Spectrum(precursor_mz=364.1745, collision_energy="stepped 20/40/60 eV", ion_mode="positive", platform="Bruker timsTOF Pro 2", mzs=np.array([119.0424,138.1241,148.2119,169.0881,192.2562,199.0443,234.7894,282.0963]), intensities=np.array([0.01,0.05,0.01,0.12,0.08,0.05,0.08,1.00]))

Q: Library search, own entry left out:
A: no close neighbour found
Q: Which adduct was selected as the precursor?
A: [M+Na]+
Q: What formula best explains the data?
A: C18H23N5O2
Q: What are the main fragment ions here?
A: 282.0963 C12H13N5NaO2+
Q: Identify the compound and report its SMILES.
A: Cc1c(NC(=O)c2ccc(C#N)n2C)c(=O)n(C2CCCCC2)n1C
